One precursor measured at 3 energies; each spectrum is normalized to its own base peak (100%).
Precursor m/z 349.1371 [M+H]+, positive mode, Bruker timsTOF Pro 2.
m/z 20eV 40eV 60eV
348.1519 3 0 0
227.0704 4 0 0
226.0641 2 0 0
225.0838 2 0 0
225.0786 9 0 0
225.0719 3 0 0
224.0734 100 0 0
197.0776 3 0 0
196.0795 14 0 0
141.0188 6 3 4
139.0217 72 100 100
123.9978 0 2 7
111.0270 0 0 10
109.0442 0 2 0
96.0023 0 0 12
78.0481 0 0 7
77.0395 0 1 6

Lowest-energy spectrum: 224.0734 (C11H14NO2S+) on top. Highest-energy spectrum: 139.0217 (C7H7OS+) on top.
Formula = C18H21FN2O2S
Smiles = CCc1ccc(C(=O)N(CC)CC(=O)NCc2ccc(F)cc2)s1
